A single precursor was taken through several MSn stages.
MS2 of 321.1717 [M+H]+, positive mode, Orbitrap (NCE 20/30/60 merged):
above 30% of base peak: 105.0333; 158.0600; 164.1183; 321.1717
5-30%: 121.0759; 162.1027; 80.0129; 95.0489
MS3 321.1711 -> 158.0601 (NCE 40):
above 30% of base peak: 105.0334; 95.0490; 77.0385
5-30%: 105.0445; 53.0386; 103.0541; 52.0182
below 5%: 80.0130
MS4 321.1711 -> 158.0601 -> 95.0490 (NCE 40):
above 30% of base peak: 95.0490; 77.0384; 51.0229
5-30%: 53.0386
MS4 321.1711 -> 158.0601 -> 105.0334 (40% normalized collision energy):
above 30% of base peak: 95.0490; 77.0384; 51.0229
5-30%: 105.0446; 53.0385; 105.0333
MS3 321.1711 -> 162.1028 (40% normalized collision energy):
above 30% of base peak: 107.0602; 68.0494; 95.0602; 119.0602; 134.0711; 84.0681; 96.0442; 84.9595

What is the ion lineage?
C19H21N4O+ -(C9H13N3)-> C10H8NO+ -(C3H3N)-> C7H5O+
C19H21N4O+ -(C10H9NO)-> C9H12N3+
Q: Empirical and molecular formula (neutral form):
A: C19H20N4O
Q: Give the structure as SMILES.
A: c1ccc(-c2oncc2CN2CCN(c3ccccn3)CC2)cc1
Q: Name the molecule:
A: 1-[(5-PHENYL-1,2-OXAZOL-4-YL)METHYL]-4-(PYRIDIN-2-YL)PIPERAZINE
